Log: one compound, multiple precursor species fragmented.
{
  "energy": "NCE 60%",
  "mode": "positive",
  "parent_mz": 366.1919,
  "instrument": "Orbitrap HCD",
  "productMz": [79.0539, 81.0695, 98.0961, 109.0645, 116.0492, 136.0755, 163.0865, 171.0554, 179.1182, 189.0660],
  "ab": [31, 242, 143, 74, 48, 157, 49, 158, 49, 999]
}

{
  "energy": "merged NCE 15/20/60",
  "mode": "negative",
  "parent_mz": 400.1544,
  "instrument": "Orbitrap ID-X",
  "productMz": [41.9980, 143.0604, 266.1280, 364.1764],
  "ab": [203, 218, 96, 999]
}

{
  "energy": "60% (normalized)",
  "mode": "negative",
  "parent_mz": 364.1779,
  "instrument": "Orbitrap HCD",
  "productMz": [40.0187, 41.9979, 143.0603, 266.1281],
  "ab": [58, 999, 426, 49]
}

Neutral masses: 365.1846 from 366.1919 as [M+H]+; 365.1850 from 400.1544 as [M+Cl]-; 365.1852 from 364.1779 as [M-H]-.
Formula	C20H23N5O2
Fragments	from the [M+Cl]- precursor, 364.1764 C20H22N5O2-, 41.9980 CNO-
Smiles	c1(-c2cc(C(=O)NC3(c4nc(CC)no4)CCCCC3)[nH]n2)ccccc1
Name	N-[1-(3-ETHYL-1,2,4-OXADIAZOL-5-YL)CYCLOHEXYL]-3-PHENYL-1H-PYRAZOLE-5-CARBOXAMIDE
